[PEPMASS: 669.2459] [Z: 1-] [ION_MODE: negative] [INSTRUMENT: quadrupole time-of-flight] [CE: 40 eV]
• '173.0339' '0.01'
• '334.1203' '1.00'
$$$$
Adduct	[2M-H]-
Formula	C19H17N3O3
Smiles	c12ccncc1c(C(=O)N1CCOC(c3cccc(O)c3)C1)ccn2
